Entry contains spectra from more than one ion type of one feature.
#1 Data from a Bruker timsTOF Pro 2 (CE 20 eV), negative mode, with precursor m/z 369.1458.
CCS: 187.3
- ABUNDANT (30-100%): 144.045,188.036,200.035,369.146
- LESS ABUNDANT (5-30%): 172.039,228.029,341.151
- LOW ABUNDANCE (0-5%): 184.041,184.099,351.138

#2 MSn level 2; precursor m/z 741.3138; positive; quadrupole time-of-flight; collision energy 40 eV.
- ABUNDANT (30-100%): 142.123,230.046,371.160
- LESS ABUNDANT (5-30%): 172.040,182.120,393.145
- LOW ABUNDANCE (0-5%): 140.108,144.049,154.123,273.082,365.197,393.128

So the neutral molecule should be 370.1531 from 369.1458 as [M-H]-; 370.1533 from 741.3138 as [2M+H]+.
{"formula": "C20H22N2O5", "fragments": "from the [2M+H]+ precursor, 371.160 C20H23N2O5+; 230.046 C12H8NO4+; 172.040 C10H6NO2+; 142.123 C8H16NO+", "smiles": "O=C(OCC(=O)N1CCOC2CCCCC21)c1cc2ccccc2c(=O)[nH]1", "name": "2-(octahydro-2H-1,4-benzoxazin-4-yl)-2-oxoethyl 1-oxo-1,2-dihydroisoquinoline-3-carboxylate"}
